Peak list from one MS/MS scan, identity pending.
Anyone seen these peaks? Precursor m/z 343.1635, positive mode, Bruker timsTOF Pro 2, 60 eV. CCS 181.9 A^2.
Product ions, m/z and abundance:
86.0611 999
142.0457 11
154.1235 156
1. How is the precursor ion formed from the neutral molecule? [M+H]+
2. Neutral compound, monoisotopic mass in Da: 342.1555
3. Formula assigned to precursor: C17H22F3N2O2+
4. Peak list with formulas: 154.1235 C9H16NO+; 86.0611 C4H8NO+
5. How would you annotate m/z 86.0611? C4H8NO+
6. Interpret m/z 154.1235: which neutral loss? C8H6F3NO
7. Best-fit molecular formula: C17H21F3N2O2
8. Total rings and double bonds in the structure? 7
9. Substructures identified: amide, tertiary amine, benzene ring, morpholine, trifluoromethyl
10. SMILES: O=C(Nc1cccc(C(F)(F)F)c1)C1COCCN1C1CCCC1
